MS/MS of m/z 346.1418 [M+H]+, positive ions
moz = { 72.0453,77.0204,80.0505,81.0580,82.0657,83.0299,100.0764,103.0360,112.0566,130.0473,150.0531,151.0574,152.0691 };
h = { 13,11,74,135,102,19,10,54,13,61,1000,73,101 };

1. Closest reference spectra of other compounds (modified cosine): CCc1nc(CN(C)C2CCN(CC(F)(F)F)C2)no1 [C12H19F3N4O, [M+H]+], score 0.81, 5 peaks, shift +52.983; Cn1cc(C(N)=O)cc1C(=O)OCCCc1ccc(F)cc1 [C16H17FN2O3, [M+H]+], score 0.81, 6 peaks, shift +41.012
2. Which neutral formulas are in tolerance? C16H20N5O2P (-2.7 ppm), C11H25Cl2N5O3 (+3.1 ppm), C12H22F3N3O3S (+3.3 ppm), C13H21FN5O3P (-6.0 ppm), C12H19F4N3O4 (+9.7 ppm); 64 CHNOPSFCl formulas within 10 ppm
3. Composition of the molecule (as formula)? C12H22F3N3O3S
4. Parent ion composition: C12H23F3N3O3S+
5. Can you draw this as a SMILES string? CN(C)C(=O)CCN1CC(C(F)(F)F)C(S(=O)(=O)N(C)C)C1
6. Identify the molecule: 3-[(3S,4S)-3-(dimethylsulfamoyl)-4-(trifluoromethyl)pyrrolidin-1-yl]-N,N-dimethylpropanamide
7. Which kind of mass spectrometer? Bruker timsTOF Pro 2
8. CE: 60 eV
9. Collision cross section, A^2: 169.6
